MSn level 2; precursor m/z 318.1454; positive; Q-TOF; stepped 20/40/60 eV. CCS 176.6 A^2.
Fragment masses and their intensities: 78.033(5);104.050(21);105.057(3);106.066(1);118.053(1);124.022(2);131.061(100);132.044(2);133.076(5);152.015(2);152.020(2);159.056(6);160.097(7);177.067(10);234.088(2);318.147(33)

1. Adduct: [M+H]+
2. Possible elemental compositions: C16H19N3O4 (+1.8 ppm), C19H18F3N (-3.2 ppm), C14H18F3N3O2 (+9.5 ppm); 41 CHNOPSFCl formulas within 10 ppm
3. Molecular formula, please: C16H19N3O4
4. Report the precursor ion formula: C16H20N3O4+
5. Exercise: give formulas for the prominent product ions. 160.097 C7H14NO3+, 131.061 C8H7N2+, 104.050 C7H6N+
6. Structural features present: carboxylic acid, amide, pyridine, pyrazole
7. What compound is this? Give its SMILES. O=C(O)CN(C(=O)Cc1cnn2ccccc12)C1CCOCC1
8. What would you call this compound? 2-[N-(oxan-4-yl)-2-{pyrazolo[1,5-a]pyridin-3-yl}acetamido]acetic acid
